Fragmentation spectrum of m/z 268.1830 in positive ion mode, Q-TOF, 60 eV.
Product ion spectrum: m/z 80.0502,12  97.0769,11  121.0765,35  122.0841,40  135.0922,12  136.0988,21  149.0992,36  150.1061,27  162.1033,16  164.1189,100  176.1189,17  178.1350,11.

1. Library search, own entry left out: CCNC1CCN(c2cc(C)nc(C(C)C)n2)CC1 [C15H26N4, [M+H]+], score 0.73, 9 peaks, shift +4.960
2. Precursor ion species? [M+H]+
3. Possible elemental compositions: C13H27ClFNO (-3.0 ppm), C14H22FN3O (+3.9 ppm), C11H26FN3OS (-8.8 ppm); 9 CHNOPSFCl formulas within 10 ppm
4. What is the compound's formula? C14H22FN3O
5. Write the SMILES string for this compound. CCc1cc(N2CCOC(CCF)C2)nc(CC)n1
